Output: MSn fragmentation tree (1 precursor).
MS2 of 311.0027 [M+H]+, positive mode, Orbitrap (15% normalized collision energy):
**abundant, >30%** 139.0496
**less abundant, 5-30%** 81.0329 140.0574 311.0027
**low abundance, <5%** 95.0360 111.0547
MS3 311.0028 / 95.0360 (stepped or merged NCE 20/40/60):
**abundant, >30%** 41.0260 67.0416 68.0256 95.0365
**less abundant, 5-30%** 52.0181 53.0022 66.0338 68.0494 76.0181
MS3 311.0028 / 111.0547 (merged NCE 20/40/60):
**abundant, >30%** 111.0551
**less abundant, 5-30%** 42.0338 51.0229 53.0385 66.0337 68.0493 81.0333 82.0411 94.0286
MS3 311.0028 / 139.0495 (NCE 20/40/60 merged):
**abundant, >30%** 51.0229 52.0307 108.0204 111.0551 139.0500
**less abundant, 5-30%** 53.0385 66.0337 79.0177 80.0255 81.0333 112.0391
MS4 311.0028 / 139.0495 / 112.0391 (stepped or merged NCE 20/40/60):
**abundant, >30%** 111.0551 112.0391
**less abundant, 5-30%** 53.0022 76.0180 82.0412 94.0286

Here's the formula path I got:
C12H12BrN2O3+, minus C7H7BrNO2 gives C5H5NO+
C12H12BrN2O3+, minus C7H5BrO2 gives C5H7N2O+
C12H12BrN2O3+, minus C6H5BrO gives C6H7N2O2+, minus CHN gives C5H6NO2+
What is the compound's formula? C12H11BrN2O3
Putative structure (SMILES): NNC(=O)c1ccc(COc2ccccc2Br)o1
